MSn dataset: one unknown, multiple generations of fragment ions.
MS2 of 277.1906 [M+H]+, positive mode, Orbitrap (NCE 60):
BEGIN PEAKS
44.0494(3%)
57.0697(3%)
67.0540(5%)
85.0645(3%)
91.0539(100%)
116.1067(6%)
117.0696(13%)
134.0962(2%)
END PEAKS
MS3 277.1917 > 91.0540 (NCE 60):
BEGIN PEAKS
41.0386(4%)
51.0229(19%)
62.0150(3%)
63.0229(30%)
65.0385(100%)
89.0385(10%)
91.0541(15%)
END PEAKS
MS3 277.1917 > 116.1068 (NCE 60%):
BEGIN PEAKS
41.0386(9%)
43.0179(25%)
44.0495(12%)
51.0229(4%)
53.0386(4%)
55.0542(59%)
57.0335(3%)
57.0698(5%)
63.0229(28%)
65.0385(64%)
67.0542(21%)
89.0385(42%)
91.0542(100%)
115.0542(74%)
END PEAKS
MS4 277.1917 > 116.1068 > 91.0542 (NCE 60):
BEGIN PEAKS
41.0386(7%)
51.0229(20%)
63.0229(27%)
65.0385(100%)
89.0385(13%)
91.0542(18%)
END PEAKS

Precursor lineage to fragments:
C16H25N2O2+ -(C9H18N2O2)-> C7H7+
C16H25N2O2+ -(C10H11NO)-> C6H14NO+
1. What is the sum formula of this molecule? C16H24N2O2
2. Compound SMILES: C(=O)(C(N)CCc1ccccc1)N(C)C1CCOCC1
